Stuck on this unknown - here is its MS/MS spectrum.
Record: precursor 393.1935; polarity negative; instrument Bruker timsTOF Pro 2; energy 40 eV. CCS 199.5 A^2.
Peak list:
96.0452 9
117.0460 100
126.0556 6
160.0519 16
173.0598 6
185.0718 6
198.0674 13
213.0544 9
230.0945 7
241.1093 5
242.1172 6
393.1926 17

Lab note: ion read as [M-H]-, so M = 393.1935 + 1.0073 = 394.2008 Da.
Searched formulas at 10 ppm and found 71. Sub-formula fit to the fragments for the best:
C22H26N4O3 +0.7 ppm, 100%
C19H27FN4O4 -2.2 ppm, 100%
C17H27ClN8O +2.9 ppm, 100%
Rather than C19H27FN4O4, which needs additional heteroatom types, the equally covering C22H26N4O3 is selected (+0.7 ppm, RDBE 12).
Assigned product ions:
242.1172 C15H16NO2-, loss of C7H9N3O
230.0945 C12H12N3O2-, loss of C10H13NO
198.0674 C11H8N3O-, loss of C11H17NO2
185.0718 C11H9N2O-, loss of C11H16N2O2
173.0598 C11H9O2-, loss of C11H16N4O
160.0519 C8H6N3O-, loss of C14H19NO2
126.0556 C6H8NO2-, loss of C16H17N3O
117.0460 C7H5N2-, loss of C15H20N2O3
96.0452 C5H6NO-, loss of C17H19N3O2
Candidate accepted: Cc1ncc(C(=O)NCC2(CO)COCC(C)N2Cc2ccccc2)cc1C#N, C22H26N4O3.
